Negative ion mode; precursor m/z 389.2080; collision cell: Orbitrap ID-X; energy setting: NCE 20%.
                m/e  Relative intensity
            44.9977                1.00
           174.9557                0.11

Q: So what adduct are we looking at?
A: [M+HCOO]-
Q: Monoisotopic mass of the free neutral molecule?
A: 344.2100
Q: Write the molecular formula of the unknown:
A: C20H28N2O3
Q: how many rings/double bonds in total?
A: 8
Q: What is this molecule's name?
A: 4-[(1-CYCLOPROPANECARBONYLPIPERIDIN-3-YL)METHOXY]-N-(PROPAN-2-YL)BENZAMIDE
Q: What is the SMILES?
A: c1cc(C(=O)NC(C)C)ccc1OCC1CCCN(C(=O)C2CC2)C1
